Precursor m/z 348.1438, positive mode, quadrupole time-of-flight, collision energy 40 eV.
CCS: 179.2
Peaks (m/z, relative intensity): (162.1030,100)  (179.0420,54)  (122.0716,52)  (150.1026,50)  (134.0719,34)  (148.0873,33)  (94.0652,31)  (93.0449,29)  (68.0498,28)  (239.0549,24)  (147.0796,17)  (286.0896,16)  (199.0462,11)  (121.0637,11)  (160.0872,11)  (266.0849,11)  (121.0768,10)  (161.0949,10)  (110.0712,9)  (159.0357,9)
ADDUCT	[M+H]+
FORMULA	C17H16F3N5
SMILES	C1CC1n1c(CNc2cc(C#N)ccc2C(F)(F)F)nnc1C1CC1
